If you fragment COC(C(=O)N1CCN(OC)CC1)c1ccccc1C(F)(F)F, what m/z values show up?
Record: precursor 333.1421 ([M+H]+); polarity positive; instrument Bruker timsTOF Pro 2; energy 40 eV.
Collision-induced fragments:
s (above 30% of base peak): 241.0956 [C12H12F3N2+] / 189.0531 [C9H8F3O+] / 186.0533 [C9H7F3N+] / 214.0843 [C11H11F3N+] / 273.1212 [C13H16F3N2O+] / 155.0314 / 199.0608 [C10H8F3N+] / 159.0426 [C8H6F3+].
